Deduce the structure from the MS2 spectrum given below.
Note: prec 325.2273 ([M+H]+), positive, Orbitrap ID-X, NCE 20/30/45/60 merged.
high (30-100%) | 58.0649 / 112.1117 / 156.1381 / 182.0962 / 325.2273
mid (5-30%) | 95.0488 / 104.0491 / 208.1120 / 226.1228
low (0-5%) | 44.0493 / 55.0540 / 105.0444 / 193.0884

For [M+H]+ the neutral molecule weighs 325.2273 - 1.0073 = 324.2200.
Even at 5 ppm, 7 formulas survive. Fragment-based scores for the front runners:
C21H28N2O -0.4 ppm, 100%
C11H26F2N8O +0.8 ppm, 88%
C18H29FN2O2 -4.0 ppm, 77%
Selected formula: C21H28N2O (error -0.4 ppm, RDBE 9).
MS2 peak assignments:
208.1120 C15H14N+, loss of C6H15NO
182.0962 C13H12N+, loss of C8H17NO
156.1381 C9H18NO+, loss of C12H11N
112.1117 C7H14N+, loss of C14H15NO
104.0491 C7H6N+, loss of C14H23NO
95.0488 C6H7O+, loss of C15H22N2
58.0649 C3H8N+, loss of C18H21NO
Compound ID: 1-(1-azepanyl)-3-(diphenylamino)-2-propanol; molecular formula C21H28N2O; SMILES c1cccc(N(CC(O)CN2CCCCCC2)c2ccccc2)c1
